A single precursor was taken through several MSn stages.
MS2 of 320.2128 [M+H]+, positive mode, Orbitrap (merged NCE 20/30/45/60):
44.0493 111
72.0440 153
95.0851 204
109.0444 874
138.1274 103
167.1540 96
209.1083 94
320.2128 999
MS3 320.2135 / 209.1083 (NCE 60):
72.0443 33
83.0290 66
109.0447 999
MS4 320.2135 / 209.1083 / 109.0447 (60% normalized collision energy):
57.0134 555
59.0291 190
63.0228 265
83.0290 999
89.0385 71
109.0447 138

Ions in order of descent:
C18H27FN3O+, minus C7H13N gives C11H14FN2O+, minus C4H8N2O gives C7H6F+
Candidate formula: C18H26FN3O
Structure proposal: O=C(CN1CCNCC12CCCCC2)NCc1ccc(F)cc1
What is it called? 2-{1,4-diazaspiro[5.5]undecan-1-yl}-N-[(4-fluorophenyl)methyl]acetamide
